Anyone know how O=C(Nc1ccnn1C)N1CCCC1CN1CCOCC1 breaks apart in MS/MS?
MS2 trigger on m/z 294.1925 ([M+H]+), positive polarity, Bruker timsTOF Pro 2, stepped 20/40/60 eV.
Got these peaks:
big peaks [> 30 %]: 84.0812 124.0510 171.1498 207.1243
mid-size peaks [5–30 %]: 96.0560 294.1930
small peaks [≤ 5 %]: 82.0654 100.0761 112.0761 197.1286
